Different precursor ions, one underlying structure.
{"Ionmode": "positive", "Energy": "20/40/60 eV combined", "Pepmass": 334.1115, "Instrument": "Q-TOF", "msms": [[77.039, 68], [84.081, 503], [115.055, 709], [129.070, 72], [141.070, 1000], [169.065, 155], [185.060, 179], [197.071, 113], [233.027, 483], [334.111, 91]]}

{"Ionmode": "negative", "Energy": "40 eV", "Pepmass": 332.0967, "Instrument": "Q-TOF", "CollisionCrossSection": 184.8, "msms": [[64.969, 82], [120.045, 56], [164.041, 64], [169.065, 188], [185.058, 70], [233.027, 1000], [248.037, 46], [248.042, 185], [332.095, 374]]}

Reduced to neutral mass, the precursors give 333.1042 from 334.1115 as [M+H]+; 333.1040 from 332.0967 as [M-H]-.
1. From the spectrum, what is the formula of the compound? C17H19NO4S
2. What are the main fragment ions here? from the [M+H]+ precursor, 233.027 C12H9O3S+; 169.065 C12H9O+; 141.070 C11H9+; 84.081 C5H10N+; 77.039 C6H5+
3. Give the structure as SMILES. O=S(=O)(NCC1CCCO1)c1ccc(Oc2ccccc2)cc1
4. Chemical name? N-[(oxolan-2-yl)methyl]-4-phenoxybenzene-1-sulfonamide
